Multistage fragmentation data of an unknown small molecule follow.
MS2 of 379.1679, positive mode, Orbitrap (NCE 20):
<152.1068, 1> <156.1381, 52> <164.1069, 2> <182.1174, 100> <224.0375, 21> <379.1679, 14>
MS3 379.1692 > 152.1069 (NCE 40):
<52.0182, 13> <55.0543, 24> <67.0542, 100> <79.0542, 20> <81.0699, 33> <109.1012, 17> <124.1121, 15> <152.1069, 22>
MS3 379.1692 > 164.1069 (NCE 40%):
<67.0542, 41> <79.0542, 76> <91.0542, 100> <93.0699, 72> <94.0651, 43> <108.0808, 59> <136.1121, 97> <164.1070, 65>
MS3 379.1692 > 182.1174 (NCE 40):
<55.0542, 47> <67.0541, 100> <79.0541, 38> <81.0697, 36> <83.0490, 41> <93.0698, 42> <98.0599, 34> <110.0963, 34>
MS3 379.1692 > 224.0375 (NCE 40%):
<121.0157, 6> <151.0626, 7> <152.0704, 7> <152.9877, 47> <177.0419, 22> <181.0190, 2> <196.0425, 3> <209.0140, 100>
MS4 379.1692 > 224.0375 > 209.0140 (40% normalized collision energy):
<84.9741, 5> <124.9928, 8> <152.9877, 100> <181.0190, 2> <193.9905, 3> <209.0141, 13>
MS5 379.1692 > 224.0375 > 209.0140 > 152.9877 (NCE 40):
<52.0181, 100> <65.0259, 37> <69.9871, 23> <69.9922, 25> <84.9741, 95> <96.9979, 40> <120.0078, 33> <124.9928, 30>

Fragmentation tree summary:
C19H27N2O4S+ -(C10H13NO3S)-> C9H14NO+
C19H27N2O4S+ -(C9H13NO3S)-> C10H14NO+
C19H27N2O4S+ -(C9H11NO2S)-> C10H16NO2+
C19H27N2O4S+ -(C9H17NO)-> C10H10NO3S+ -(CH3)-> C9H7NO3S+ -(C3H4O)-> C6H3NO2S+
- Note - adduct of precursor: [M+H]+
- MolecularFormula: C19H26N2O4S
- Predicted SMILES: c1c2c(cc(NC(=O)N3CCC(C4CCOCC4)C3)c1SC)OCCO2
